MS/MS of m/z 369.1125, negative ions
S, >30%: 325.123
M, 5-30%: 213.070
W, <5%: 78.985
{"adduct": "[M-H]-", "neutral_mass": "370.1199", "formula": "C16H22N2O6S", "smiles": "O=C(O)C1(C(=O)NC(C)c2cccc(NS(C)(=O)=O)c2)CCOCC1", "name": "4-{[1-(3-methanesulfonamidophenyl)ethyl]carbamoyl}oxane-4-carboxylic acid", "instrument": "Orbitrap ID-X", "collision_energy": "20% (normalized)"}
